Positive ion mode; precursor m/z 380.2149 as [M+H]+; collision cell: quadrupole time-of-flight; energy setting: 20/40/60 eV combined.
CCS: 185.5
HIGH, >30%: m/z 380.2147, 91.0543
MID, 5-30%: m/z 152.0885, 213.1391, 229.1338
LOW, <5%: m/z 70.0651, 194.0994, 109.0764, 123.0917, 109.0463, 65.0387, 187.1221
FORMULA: C20H27F2N3O2
DIAGNOSTIC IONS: 91.0543 = benzyl/tropylium
SMILES: Cc1nn(Cc2ccccc2)c(C)c1C1COCCN1CCOCC(F)F
